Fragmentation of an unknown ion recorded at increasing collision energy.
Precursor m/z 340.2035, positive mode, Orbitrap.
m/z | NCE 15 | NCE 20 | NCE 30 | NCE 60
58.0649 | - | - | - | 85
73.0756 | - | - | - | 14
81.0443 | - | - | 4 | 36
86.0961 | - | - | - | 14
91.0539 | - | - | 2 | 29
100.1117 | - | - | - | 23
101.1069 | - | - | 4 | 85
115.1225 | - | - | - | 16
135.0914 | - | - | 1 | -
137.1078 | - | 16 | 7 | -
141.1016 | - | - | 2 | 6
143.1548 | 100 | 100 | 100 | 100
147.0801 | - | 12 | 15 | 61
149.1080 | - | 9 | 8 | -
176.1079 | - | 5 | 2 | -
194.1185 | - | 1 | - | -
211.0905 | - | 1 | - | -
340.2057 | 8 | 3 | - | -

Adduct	[M+H]+
Fragments	143.1548 C8H19N2+, 137.1078 C8H13N2+, 115.1225 C6H15N2+, 101.1069 C5H13N2+, 100.1117 C6H14N+, 91.0539 C7H7+, 86.0961 C5H12N+, 81.0443 C4H5N2+
Formula	C17H26FN3O3
Smiles	COc1cc(F)c(NC(=O)N2CCCN(C(C)C)CC2)cc1OC
